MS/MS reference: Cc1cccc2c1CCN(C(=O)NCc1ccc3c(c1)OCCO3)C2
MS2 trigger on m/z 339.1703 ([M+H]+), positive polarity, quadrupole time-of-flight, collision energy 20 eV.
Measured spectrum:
174.0918 100 C11H12NO+
149.0602 47 C9H9O2+
339.1709 18 C20H23N2O3+
203.1183 10 C12H15N2O+
148.1124 6 C10H14N+
131.0858 2 C10H11+
